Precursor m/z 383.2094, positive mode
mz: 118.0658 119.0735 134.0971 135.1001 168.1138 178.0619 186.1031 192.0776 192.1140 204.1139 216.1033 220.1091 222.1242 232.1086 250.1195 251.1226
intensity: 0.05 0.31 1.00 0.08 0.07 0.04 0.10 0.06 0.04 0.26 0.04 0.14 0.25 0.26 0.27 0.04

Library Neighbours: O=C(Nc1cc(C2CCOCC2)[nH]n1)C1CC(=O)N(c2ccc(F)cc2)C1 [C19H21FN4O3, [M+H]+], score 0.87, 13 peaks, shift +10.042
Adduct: [M+H]+
Neutral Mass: 382.2005
Formula: C21H26N4O3
Fragments: 250.1195 C12H16N3O3+; 134.0971 C9H12N+; 119.0735 C8H9N+
Smiles: CCc1ccccc1N1CC(C(=O)Nc2cc(C3CCOCC3)[nH]n2)CC1=O
Instrument: Bruker timsTOF Pro 2
Collision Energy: 40 eV
